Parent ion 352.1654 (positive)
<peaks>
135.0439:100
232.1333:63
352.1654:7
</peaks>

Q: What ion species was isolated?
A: [M+H]+
Q: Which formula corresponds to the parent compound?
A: C20H21N3O3
Q: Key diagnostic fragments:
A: 135.0439 = methylenedioxybenzyl or methoxybenzoyl
Q: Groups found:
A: amide; methoxy; nitrile; benzene ring; pyridine; piperidine
Q: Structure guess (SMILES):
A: C(=O)(c1ccccc1OC)N1CCCC(COc2cc(C#N)ccn2)C1
Q: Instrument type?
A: Orbitrap ID-X
Q: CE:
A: NCE 20%
